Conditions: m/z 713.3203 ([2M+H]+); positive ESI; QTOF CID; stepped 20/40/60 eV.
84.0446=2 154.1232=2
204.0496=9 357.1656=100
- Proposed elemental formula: C15H19F3N6O
- Structure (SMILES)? CC(C)(C)C1NC(=O)CCC1Nc1cc(C(F)(F)F)nc2ncnn12
- What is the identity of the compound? (5R,6S)-6-tert-butyl-5-{[5-(trifluoromethyl)-[1,2,4]triazolo[1,5-a]pyrimidin-7-yl]amino}piperidin-2-one
